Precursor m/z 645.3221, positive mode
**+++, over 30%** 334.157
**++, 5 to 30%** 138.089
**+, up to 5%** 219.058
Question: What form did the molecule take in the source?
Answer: [2M+Na]+
Question: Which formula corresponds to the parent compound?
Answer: C15H25N3O2S
Question: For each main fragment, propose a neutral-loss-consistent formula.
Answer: 138.089 C6H13NNaO+
Question: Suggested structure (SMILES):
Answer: C1CC(C)C(CO)N1C(=O)NCCc1nc(CC)c(C)s1
Question: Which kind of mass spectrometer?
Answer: Bruker timsTOF Pro 2
Question: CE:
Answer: stepped 20/40/60 eV
Question: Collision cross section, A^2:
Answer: 248.8
